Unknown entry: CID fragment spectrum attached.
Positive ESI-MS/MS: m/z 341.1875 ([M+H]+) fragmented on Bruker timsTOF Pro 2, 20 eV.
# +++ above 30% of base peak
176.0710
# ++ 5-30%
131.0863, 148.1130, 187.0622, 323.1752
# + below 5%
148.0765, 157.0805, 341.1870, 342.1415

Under [M+H]+, neutral M equals 341.1875 - 1.0073 = 340.1802 Da.
Filtering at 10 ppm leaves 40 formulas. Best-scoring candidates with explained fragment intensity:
C17H25FN2O4 +1.1 ppm, 93%
C13H24N8OS +2.5 ppm, 94%
C20H24N2O3 +4.5 ppm, 97%
C15H25ClN6O +7.0 ppm, 93%
C14H25N6O2P +7.5 ppm, 93%
The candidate C20H24N2O3 wins on explained fragment intensity; error +4.5 ppm, RDBE 10.
Sub-formulas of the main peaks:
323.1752 C20H23N2O2+, loss of water (H2O)
187.0622 C11H9NO2+, loss of C9H16NO
176.0710 C10H10NO2+, loss of C10H15NO
148.1130 C10H14N+, loss of C10H11NO3
131.0863 C10H11+, loss of C10H14N2O3
Give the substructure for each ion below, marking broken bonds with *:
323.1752 *C(Cc1ccccc1)C(C)NC(=O)c1cc(NC(C)=O)ccc1C
176.0710 *C(=O)c1cc(NC(C)=O)ccc1C
148.1130 *NC(C)C(*)Cc1ccccc1
131.0863 *C(C)C(*)Cc1ccccc1
Everything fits CC(=O)Nc1ccc(C)c(C(=O)NC(C)C(O)Cc2ccccc2)c1, a C20H24N2O3 molecule.
